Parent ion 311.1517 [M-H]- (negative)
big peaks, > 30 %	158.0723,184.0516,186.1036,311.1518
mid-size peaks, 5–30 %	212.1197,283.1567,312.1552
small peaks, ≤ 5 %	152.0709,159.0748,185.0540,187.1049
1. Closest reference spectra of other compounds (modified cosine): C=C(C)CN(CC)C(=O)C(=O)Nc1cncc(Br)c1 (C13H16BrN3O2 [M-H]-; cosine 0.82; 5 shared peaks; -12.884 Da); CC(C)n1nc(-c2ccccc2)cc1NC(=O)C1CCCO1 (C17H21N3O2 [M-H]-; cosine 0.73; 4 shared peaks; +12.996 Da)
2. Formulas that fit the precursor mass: C17H20N4O2 (+1.1 ppm), C15H25N2O3P (-4.2 ppm), C12H26FN2O4P (-7.8 ppm); 31 CHNOPSFCl formulas within 10 ppm
3. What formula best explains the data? C17H20N4O2
4. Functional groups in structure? amide, benzene ring, imidazole
5. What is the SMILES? C=C(C)CN(CC)C(=O)C(=O)Nc1cccc(-n2ccnc2)c1
6. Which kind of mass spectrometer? Bruker timsTOF Pro 2
7. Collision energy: 20 eV
8. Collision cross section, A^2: 181.2
